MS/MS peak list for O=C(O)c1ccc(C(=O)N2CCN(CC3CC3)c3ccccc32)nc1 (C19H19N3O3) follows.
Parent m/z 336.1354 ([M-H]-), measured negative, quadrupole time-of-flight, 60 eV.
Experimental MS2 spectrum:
FAINT (below 5%): 222.066 [C13H8N3O-]	195.055	159.056 [C9H7N2O-]	132.034 [C7H4N2O-]	92.051 [C6H6N-]
MODERATE (5-30%): 187.125 [C12H15N2-]	130.054 [C8H6N2-]	117.047 [C7H5N2-]
INTENSE (above 30% of base peak): 132.069 [C8H8N2-]	131.062 [C8H7N2-]
